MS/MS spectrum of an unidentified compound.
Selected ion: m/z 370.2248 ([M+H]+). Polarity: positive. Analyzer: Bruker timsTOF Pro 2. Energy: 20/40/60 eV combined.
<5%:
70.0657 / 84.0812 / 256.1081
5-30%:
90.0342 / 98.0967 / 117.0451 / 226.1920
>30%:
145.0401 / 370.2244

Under [M+H]+, neutral M equals 370.2248 - 1.0073 = 369.2175 Da.
Elemental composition C20H27N5O2 (+2.8 ppm, RDBE 10), picked from 33 formulas within 10 ppm.
Fragment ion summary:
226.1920 C12H24N3O+, loss of C8H4N2O
145.0401 C8H5N2O+, loss of C12H23N3O
117.0451 C7H5N2+, loss of C13H23N3O2
98.0967 C6H12N+, loss of C14H16N4O2
90.0342 C6H4N+, loss of C14H24N4O2
Give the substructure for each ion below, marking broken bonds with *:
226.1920 *N1CCCC(C(=O)NCC2CCCN2C)C1
145.0401 *C(=O)c1ccc2[nH]ncc2c1
117.0451 *c1ccc2[nH]ncc2c1
98.0967 *CC1CCCN1C
Structure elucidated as CN1CCCC1CNC(=O)C1CCCN(C(=O)c2ccc3[nH]ncc3c2)C1; its formula is C20H27N5O2.
Any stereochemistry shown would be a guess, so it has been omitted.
